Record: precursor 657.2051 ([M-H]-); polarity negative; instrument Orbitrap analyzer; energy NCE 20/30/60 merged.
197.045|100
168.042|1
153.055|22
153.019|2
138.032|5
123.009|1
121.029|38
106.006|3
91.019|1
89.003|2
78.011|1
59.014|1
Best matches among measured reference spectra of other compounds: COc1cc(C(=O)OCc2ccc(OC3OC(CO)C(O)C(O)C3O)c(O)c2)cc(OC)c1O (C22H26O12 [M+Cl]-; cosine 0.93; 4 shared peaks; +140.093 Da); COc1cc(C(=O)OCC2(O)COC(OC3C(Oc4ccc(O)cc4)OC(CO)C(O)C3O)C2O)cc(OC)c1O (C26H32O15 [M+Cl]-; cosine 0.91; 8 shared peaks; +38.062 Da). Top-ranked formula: C29H38O17. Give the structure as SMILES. COc1cc(C(=O)OCC2(O)COC(OCC3OC(Oc4c(OC)cc(CO)cc4OC)C(O)C(O)C3O)C2O)cc(OC)c1O.
